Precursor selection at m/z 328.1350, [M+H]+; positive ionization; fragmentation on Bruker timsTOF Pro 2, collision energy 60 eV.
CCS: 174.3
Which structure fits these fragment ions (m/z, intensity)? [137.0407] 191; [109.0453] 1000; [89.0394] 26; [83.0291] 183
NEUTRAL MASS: 327.1271
FORMULA: C19H18FNO3
GROUPS: carboxylic acid, amide, benzene ring, pyrrolidine, aryl fluoride
NAME: rac-(3R,4R)-1-(3-fluoro-2-methylbenzoyl)-4-phenylpyrrolidine-3-carboxylic acid
SMILES: Cc1c(F)cccc1C(=O)N1CC(C(=O)O)C(c2ccccc2)C1
